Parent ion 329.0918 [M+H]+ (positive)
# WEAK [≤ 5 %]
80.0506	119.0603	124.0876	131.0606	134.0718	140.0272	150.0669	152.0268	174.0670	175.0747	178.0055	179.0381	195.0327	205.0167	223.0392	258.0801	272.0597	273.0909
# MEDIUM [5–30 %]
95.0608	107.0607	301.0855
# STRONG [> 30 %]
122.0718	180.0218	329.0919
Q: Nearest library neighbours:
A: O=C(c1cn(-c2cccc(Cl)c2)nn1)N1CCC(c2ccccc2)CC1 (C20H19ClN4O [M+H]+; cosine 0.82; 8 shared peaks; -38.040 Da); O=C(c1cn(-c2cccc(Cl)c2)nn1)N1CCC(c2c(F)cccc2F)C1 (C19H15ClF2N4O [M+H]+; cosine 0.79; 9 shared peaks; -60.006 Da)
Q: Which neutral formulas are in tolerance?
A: C20H12N2O3 (-0.8 ppm), C15H13ClN6O (+1.8 ppm), C7H17ClF4N6S (-4.5 ppm), C10H15F3N4O3S (+8.6 ppm); 84 CHNOPSFCl formulas within 10 ppm
Q: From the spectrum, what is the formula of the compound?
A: C15H13ClN6O
Q: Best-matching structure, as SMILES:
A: O=C(c1cn(-c2ccc(Cl)cc2)nn1)N1CCc2nc[nH]c2C1
Q: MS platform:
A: Bruker timsTOF Pro 2
Q: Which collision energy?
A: 20 eV
Q: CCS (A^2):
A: 187.3
